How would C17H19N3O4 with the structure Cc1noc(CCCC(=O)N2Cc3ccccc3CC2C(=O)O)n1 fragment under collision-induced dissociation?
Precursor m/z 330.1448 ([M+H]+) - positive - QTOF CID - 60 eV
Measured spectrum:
s [over 30%]: m/z 132.0816 130.0660
m [5 to 30%]: m/z 153.0649 117.0544 109.0462 105.0686 97.0777 83.0243 82.0529 69.0331
w [up to 5%]: m/z 117.0588
CCS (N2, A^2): 174.7
